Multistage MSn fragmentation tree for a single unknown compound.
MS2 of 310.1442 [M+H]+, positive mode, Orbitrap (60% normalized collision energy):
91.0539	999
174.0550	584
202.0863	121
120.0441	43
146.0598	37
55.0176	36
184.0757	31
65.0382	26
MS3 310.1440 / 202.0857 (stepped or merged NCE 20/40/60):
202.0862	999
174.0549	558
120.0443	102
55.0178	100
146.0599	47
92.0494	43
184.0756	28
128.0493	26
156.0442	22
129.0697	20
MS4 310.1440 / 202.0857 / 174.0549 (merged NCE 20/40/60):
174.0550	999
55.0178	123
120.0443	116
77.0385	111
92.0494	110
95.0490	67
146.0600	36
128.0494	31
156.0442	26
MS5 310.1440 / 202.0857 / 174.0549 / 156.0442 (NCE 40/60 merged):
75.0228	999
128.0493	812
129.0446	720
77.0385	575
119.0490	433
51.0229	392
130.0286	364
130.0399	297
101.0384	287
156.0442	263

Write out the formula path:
C19H20NO3+, minus C7H8O gives C12H12NO2+, minus C2H4 gives C10H8NO2+, minus H2O gives C10H6NO+
Question: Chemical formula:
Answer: C19H19NO3
Question: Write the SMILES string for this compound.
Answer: O=c1c(CCCOCc2ccccc2)c(O)[nH]c2ccccc12
